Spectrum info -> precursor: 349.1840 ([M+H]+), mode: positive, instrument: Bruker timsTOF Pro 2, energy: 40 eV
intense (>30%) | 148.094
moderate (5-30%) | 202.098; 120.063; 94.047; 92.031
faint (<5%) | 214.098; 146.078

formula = C18H22F2N4O
smiles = COc1ccc(-c2ccnc(NC3CCN(CC(F)F)CC3)n2)cc1
